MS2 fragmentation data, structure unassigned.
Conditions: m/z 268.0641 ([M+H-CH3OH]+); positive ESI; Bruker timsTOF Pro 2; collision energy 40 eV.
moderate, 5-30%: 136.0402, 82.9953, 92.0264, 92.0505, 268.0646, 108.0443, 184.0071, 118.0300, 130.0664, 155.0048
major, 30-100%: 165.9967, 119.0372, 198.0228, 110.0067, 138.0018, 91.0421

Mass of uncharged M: 299.0827. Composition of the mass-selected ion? C12H14NO4S+. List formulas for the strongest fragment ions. 198.0228 C8H8NO3S+; 165.9967 C7H4NO2S+; 138.0018 C6H4NOS+; 119.0372 C7H5NO+; 110.0067 C5H4NS+. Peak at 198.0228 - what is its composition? C8H8NO3S+. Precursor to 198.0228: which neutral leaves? C4H6O. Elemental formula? C13H17NO5S. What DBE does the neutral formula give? 6. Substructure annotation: ester; methoxy; aniline nitrogen; sulfonamide; benzene ring. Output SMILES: c1cc(NS(=O)(=O)CC2CCCO2)ccc1C(=O)OC.
